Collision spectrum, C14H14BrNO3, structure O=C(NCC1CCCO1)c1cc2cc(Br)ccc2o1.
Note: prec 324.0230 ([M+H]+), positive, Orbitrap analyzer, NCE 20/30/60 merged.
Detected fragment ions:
57.0697 17
67.0540 44
85.0645 96
118.0409 19
166.9487 68
222.9388 100
239.9653 80
324.0228 69
